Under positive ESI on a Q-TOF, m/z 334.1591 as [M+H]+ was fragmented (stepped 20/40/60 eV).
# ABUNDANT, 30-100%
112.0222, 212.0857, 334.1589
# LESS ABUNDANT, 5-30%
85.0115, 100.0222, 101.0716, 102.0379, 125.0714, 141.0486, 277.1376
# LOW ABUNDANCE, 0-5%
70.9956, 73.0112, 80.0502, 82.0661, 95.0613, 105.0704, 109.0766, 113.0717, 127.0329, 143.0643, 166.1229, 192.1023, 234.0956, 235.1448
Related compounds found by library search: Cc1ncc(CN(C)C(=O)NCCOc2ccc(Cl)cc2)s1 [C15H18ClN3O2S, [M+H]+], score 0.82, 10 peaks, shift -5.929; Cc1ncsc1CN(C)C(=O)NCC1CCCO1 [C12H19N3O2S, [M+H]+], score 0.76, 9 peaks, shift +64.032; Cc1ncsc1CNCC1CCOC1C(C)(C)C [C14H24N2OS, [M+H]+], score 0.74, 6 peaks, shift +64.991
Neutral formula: C17H23N3O2S
Which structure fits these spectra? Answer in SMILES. Cc1cccc(C)c1OCCNC(=O)N(C)Cc1scnc1C
